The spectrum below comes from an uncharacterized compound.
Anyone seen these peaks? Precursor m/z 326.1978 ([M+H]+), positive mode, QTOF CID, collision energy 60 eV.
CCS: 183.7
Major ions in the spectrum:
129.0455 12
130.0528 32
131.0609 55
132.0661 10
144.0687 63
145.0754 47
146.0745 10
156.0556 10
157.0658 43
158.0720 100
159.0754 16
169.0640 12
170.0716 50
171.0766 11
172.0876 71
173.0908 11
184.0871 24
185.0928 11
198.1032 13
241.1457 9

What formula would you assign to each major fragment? 172.0876 C10H10N3+; 158.0720 C9H8N3+; 131.0609 C8H7N2+
What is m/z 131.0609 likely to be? C8H7N2+
To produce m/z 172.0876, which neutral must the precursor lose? C8H14N2O
Top-ranked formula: C18H23N5O
Double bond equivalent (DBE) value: 10
SMILES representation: CC(C(=O)NC1CC1)N1CCN(c2ccnc3ccncc23)CC1
